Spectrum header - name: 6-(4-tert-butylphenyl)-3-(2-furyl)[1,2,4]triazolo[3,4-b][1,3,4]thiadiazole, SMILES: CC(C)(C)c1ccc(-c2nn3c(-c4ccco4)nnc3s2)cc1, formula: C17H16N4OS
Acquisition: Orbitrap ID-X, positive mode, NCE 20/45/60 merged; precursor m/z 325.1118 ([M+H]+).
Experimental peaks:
strong (>30%): 325.112
medium (5-30%): 94.029 129.070 133.076 156.081 158.084 159.092 173.107
